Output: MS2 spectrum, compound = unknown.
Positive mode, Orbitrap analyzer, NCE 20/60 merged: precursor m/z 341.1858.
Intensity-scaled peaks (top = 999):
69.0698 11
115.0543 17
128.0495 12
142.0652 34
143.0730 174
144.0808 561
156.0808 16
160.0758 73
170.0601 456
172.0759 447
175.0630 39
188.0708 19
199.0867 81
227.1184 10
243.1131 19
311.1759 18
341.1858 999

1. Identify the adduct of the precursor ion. [M+H]+
2. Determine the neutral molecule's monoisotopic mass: 340.1787
3. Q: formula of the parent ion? C20H25N2O3+
4. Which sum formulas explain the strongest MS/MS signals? 199.0867 C12H11N2O+; 172.0759 C11H10NO+; 170.0601 C11H8NO+; 144.0808 C10H10N+; 143.0730 C10H9N+
5. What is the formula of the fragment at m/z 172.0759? C11H10NO+
6. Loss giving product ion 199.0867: C8H14O2
7. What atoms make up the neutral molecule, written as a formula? C20H24N2O3
8. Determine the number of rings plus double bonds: 10
9. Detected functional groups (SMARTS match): amide; benzene ring; pyridine; morpholine
10. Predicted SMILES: c12ccc(C)nc1ccc(C(=O)N1CC(C)OC3(CCOCC3)C1)c2
